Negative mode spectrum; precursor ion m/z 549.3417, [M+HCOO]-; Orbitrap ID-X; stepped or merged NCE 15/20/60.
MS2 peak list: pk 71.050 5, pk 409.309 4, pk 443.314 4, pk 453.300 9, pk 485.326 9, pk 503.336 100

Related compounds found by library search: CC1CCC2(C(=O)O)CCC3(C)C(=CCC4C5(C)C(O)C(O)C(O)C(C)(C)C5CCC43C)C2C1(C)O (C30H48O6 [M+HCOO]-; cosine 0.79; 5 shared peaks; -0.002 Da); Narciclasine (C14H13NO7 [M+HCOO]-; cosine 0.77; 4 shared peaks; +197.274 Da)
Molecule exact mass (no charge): 504.3451
Formula: C30H48O6
Compound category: Prenol lipids / Triterpenoids
Classification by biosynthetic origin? Terpenoids; Triterpenoids
Best-matching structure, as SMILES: CC1CCC2(C(=O)O)CCC3(C)C(=CCC4C5(C)CC(O)C(O)C(C)(CO)C5CCC43C)C2C1(C)O
Exam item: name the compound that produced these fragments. Myrianthic acid
List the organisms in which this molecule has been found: Rubus coreanus, Rosa laevigata, Myrianthus arboreus and 10 more
